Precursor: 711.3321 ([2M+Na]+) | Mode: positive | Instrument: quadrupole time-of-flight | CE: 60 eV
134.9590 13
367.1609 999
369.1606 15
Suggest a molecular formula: C17H23F3N2O2.
